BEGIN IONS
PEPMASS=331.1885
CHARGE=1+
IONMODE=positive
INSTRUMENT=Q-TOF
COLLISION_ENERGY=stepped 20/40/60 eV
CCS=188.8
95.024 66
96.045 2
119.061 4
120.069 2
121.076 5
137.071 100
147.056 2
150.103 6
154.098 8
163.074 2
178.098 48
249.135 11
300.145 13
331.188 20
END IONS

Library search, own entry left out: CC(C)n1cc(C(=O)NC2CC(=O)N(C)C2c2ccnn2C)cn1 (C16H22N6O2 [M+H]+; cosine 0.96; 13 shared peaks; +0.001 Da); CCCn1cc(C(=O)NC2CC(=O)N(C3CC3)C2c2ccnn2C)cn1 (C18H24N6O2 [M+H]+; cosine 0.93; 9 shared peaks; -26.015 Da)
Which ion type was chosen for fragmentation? [M+H]+
Neutral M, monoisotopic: 330.1804
Anyone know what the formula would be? C16H22N6O2
Proposed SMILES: CCCn1cc(C(=O)NC2CC(=O)N(C)C2c2ccnn2C)cn1
